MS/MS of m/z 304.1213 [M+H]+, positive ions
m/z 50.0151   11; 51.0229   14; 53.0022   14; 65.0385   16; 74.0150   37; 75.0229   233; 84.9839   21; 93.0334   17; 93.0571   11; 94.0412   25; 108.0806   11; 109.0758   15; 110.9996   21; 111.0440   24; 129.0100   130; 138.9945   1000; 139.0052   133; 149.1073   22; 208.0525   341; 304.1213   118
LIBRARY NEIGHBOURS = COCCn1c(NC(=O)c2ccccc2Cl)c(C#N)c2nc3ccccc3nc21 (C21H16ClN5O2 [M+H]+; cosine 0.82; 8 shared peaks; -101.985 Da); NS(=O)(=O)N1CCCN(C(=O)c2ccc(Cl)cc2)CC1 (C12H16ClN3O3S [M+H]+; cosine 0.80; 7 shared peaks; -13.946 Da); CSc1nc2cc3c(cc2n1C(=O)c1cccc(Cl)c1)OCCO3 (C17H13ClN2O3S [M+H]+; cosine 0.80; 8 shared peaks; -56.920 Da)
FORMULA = C16H18ClN3O
RDBE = 9
SMILES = Cc1n[nH]c(C)c1C1CCCN1C(=O)c1ccccc1Cl
INSTRUMENT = Orbitrap ID-X, MSn scans merged into one pseudo-MS2
COLLISION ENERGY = stepped or merged NCE 20/30/40/60
